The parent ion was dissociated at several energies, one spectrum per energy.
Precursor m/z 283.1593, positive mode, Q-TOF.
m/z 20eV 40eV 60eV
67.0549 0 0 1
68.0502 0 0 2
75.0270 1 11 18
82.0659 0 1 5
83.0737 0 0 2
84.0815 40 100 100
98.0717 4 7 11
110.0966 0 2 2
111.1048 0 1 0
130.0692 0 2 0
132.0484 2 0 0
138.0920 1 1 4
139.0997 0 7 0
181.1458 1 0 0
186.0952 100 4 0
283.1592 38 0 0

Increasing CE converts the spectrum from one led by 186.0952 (C9H16NOS+) to one led by 84.0815 (C5H10N+).
adduct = [M+H]+
fragments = 186.0952 C9H16NOS+; 98.0717 C4H8N3+; 84.0815 C5H10N+; 75.0270 C3H7S+
formula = C13H22N4OS
smiles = CSC(C)C(=O)N1CCCC(n2nc(C)nc2C)C1
